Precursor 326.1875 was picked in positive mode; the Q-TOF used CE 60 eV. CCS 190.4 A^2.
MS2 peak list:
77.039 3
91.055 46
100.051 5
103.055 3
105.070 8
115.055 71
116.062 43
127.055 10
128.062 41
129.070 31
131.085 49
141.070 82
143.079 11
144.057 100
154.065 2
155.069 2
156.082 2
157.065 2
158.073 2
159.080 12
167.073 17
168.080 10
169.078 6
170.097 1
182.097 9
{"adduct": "[M+H]+", "precursor_ion": "C19H24N3O2+", "formula": "C19H23N3O2", "smiles": "Cc1ccccc1C1CC1c1nc(CC(=O)NC2CCCC2)no1", "name": "N-cyclopentyl-2-{5-[2-(2-methylphenyl)cyclopropyl]-1,2,4-oxadiazol-3-yl}acetamide"}
